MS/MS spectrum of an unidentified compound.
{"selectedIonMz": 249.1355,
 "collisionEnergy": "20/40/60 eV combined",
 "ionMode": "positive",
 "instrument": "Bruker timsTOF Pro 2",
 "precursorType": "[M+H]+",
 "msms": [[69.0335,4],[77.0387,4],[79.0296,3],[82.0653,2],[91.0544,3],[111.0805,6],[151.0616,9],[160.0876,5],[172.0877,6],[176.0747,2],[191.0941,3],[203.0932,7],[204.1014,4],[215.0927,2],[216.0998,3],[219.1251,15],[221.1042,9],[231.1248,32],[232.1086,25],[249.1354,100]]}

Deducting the [M+H]+ adduct from the precursor gives 249.1355 - 1.0073 = 248.1282 Da.
Neutral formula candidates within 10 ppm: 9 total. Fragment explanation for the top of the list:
C12H16N4O2 +3.6 ppm, 95%
C12H24OS2 +5.5 ppm, 61%
C7H17ClN8 +7.1 ppm, 29%
Checked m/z 232.1086 again - fits C12H14N3O2+ under C12H16N4O2, nothing fits under C12H24OS2.
best_formula=C12H16N4O2 ppm_error=+3.6 rdbe=7
The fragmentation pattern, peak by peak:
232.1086 C12H14N3O2+, loss of ammonia (H3N)
231.1248 C12H15N4O+, loss of water (H2O)
221.1042 C10H13N4O2+, loss of ethylene (C2H4)
219.1251 C11H15N4O+, loss of formaldehyde (CH2O)
203.0932 C10H11N4O+, loss of C2H6O
172.0877 C10H10N3+, loss of C2H7NO2
151.0616 C6H7N4O+, loss of C6H10O
Substructure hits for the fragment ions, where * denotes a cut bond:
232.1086 *C(=O)c1ccc(N2CCCC3OCCC32)nn1
231.1248 *CCC1C(*)CCCN1c1ccc(C(N)=O)nn1
219.1251 *CC1C(*)CCCN1c1ccc(C(N)=O)nn1
203.0932 *C1CCCN(c2ccc(C(N)=O)nn2)C1*
Matched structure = 6-[(3aR,7aR)-octahydrofuro[3,2-b]pyridin-4-yl]pyridazine-3-carboxamide, C12H16N4O2, NC(=O)c1ccc(N2CCCC3OCCC32)nn1
